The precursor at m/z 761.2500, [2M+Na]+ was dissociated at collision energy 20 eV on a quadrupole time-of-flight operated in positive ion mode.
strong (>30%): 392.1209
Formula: C17H18F3N3O3
